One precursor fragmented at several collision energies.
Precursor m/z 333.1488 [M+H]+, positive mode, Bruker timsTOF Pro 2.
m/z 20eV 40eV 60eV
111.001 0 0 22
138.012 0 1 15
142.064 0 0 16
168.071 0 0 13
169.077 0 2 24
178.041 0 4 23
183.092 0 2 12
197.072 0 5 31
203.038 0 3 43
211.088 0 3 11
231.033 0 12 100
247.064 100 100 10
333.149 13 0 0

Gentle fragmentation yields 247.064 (C13H12ClN2O+) as the main ion, while stronger fragmentation makes 231.033 (C12H8ClN2O+) the main ion.
{"fragments": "247.064 C13H12ClN2O+; 231.033 C12H8ClN2O+; 203.038 C11H8ClN2+; 183.092 C12H11N2+; 169.077 C11H9N2+; 111.001 C6H4Cl+", "formula": "C17H21ClN4O", "name": "(3S)-1-[1-(3-chlorophenyl)-5-(propan-2-yl)-1H-pyrazole-4-carbonyl]pyrrolidin-3-amine", "smiles": "CC(C)c1c(C(=O)N2CCC(N)C2)cnn1-c1cccc(Cl)c1"}
